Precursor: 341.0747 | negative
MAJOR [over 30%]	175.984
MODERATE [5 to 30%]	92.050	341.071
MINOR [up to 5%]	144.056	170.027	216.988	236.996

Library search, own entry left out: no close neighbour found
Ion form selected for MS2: [M-H]-
Candidate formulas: C13H18N4O3S2 (-0.2 ppm), C12H17ClF6O2 (-0.4 ppm), C10H16F6N2O2S (-4.9 ppm); 54 CHNOPSFCl formulas within 5 ppm
Composition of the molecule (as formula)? C13H18N4O3S2
Write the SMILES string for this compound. Cc1cc(S(N)(=O)=O)sc1C(=O)NCCCn1ccnc1C
Instrument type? Orbitrap ID-X
CE: 30% (normalized)
